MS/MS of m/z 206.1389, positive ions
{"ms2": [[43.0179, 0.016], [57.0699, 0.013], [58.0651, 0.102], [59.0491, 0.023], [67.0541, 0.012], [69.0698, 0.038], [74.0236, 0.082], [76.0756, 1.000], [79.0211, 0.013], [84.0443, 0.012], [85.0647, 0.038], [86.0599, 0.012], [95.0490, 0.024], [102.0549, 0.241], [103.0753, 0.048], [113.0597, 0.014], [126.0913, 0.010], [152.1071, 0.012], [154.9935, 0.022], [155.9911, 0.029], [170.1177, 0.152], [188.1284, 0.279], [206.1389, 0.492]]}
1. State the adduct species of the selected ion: [M+H]+
2. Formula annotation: C9H19NO4
3. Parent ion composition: C9H20NO4+
4. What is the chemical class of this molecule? Lipids and lipid-like molecules > Fatty Acyls > Fatty amides
5. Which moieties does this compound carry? amide, alcohol
6. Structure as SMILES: C(O)CCNC(=O)C(O)C(C)(C)CO
7. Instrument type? Orbitrap ID-X
8. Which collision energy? NCE 20%
